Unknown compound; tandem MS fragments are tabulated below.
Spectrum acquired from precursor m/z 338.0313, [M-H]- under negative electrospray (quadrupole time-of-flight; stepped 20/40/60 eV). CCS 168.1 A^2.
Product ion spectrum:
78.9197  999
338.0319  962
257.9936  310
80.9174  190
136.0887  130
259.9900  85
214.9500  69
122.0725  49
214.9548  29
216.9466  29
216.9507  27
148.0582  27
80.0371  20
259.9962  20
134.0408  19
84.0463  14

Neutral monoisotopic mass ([M-H]-): 338.0313 + 1.0073 = 339.0386 Da
Allowing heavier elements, C14H15BrFN3O fits at +1.0 ppm (RDBE 8).
Top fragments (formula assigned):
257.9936 C10H10BrFNO-, loss of C4H4N2
122.0725 C6H8N3-, loss of C8H6BrFO
78.9197 Br-, loss of C14H14FN3O; bromide
Q: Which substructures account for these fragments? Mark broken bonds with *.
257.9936 *N1CCOC(c2ccc(F)c(Br)c2)C1
Structure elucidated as Fc1ccc(C2CN(Cc3ncc[nH]3)CCO2)cc1Br; its formula is C14H15BrFN3O.
